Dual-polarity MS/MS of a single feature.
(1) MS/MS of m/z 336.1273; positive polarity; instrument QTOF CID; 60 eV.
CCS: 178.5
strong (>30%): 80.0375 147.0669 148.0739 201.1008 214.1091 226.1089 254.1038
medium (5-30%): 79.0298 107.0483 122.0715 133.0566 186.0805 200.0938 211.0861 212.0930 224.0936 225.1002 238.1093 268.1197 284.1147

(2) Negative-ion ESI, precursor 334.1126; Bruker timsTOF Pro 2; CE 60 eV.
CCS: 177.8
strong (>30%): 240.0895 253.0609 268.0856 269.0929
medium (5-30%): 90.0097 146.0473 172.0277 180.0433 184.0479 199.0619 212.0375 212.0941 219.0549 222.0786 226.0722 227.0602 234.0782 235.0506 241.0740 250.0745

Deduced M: 335.1200 from 336.1273 as [M+H]+, 335.1199 from 334.1126 as [M-H]-.
formula: C15H15F2N5O2
fragments: from the [M+H]+ precursor, 268.1197 C14H14N5O+; 254.1038 C13H12N5O+; 226.1089 C12H12N5+; 224.0936 C12H10N5+; 147.0669 C7H7N4+
name: N-[4-(difluoromethoxy)-3-methoxyphenyl]-1,6-dimethyl-1H-pyrazolo[3,4-d]pyrimidin-4-amine
smiles: COc1cc(Nc2nc(C)nc3c2cnn3C)ccc1OC(F)F
